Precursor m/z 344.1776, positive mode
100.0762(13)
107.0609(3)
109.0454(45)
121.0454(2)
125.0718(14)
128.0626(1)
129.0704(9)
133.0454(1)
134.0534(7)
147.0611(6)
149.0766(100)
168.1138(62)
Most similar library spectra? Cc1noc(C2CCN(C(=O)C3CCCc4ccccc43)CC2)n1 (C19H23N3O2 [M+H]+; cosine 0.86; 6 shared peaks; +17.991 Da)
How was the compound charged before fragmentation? [M+H]+
What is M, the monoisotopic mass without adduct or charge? 343.1696
Based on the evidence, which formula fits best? C19H22FN3O2
Assign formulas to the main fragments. 149.0766 C10H10F+; 147.0611 C10H8F+; 134.0534 C9H7F+; 129.0704 C10H9+; 109.0454 C7H6F+; 100.0762 C5H10NO+
Hallmark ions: 109.0454 = fluorobenzyl, 100.0762 = methylene-morpholinium
Notes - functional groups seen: amide, benzene ring, morpholine, pyrazole, aryl fluoride
Predicted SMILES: O=C(C1CC(c2cccc(F)c2)C1)N1CCOC(Cn2cccn2)C1
MS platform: Bruker timsTOF Pro 2
Energy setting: 40 eV
Collision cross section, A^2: 185.2
